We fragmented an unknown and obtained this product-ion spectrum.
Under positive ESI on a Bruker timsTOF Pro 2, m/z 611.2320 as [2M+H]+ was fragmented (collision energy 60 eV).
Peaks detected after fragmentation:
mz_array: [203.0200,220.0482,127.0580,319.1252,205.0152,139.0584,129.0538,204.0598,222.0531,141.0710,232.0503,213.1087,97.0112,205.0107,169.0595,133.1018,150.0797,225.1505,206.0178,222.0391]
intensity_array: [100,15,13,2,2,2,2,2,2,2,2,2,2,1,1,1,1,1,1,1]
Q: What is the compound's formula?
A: C13H23NO3S2
Q: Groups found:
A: alcohol, sulfonamide, thiophene
Q: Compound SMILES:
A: c1(C(C)(C)C)ccc(S(=O)(=O)NC(CO)C(C)C)s1
Q: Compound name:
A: 5-tert-butyl-N-[(2S)-1-hydroxy-3-methylbutan-2-yl]thiophene-2-sulfonamide
